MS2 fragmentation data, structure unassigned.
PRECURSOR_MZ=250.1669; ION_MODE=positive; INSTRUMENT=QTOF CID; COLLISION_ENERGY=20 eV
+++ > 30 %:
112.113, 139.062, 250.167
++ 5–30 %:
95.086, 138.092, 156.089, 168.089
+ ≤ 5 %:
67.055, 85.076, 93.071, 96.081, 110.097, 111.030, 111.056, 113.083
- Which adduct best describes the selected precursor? [M+H]+
- Computed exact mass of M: 249.1590
- Major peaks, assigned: 168.089 C6H10N5O+; 156.089 C5H10N5O+; 139.062 C5H7N4O+; 138.092 C8H12NO+; 113.083 C4H9N4+; 112.113 C7H14N+; 111.030 C3H3N4O+; 95.086 C7H11+
- Fragment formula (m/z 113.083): C4H9N4+
- What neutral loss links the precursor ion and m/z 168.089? C6H10
- What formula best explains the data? C12H19N5O
- Ring/double-bond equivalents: 6
- Key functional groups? urea, piperidine
- Give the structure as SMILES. CCn1cc(NC(=O)N2CCCC3(CC3)C2)nn1
- What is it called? N-(1-ethyl-1H-1,2,3-triazol-4-yl)-5-azaspiro[2.5]octane-5-carboxamide
